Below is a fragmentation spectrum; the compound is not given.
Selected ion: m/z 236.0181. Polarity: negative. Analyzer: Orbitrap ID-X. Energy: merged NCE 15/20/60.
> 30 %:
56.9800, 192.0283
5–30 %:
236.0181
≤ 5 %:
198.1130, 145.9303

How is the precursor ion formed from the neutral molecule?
[M-H]-
What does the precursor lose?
CO2 (carbon dioxide) to 192.0283
Candidate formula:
C11H8FNO2S
Output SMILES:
O=C(O)c1cnc(Cc2ccccc2F)s1
